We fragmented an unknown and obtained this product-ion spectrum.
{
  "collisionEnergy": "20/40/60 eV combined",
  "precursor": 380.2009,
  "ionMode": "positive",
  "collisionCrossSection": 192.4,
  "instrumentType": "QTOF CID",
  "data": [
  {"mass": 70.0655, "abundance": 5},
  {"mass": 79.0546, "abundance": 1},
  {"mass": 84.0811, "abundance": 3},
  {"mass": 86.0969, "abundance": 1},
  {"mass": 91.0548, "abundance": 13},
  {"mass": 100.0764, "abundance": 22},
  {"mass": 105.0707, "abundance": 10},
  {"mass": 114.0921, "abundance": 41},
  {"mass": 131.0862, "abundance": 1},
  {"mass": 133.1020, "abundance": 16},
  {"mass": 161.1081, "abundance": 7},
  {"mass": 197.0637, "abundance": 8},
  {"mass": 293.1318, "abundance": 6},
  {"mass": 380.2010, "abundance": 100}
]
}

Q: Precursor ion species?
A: [M+H]+
Q: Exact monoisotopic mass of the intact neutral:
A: 379.1930
Q: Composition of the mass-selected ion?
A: C19H30N3O3S+
Q: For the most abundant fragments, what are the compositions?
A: 293.1318 C15H21N2O2S+; 197.0637 C10H13O2S+; 133.1020 C10H13+; 114.0921 C6H12NO+; 105.0707 C8H9+; 100.0764 C5H10NO+; 91.0548 C7H7+; 70.0655 C4H8N+
Q: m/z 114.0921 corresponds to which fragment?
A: C6H12NO+
Q: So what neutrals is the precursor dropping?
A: C4H9NO (morpholine) to 293.1318
Q: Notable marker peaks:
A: 100.0764 = methylene-morpholinium, 91.0548 = benzyl/tropylium
Q: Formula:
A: C19H29N3O3S
Q: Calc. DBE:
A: 7
Q: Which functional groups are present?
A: tertiary amine, nitrile, sulfonamide, benzene ring, morpholine
Q: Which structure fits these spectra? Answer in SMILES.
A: O=S(=O)(c1ccc(C(C)CC)cc1)N(CCC#N)CCN1CCOCC1
